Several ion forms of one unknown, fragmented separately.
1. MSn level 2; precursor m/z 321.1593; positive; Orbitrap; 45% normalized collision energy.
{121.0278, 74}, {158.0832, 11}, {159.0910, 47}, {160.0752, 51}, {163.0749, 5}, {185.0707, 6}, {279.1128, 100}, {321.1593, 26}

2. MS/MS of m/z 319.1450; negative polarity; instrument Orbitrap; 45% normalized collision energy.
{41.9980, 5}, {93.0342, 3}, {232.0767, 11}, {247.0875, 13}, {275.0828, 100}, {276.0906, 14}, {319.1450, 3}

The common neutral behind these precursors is 320.1520 from 321.1593 as [M+H]+; 320.1523 from 319.1450 as [M-H]-.
Composition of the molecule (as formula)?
C20H20N2O2
Annotated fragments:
from the [M-H]- precursor, 276.0906 C17H12N2O2-; 275.0828 C17H11N2O2-; 247.0875 C16H11N2O-; 232.0767 C16H10NO-; 41.9980 CNO-
Suggested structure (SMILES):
c1(C(=O)Nc2cccc3nc(C)ccc23)ccc(OC(C)C)cc1
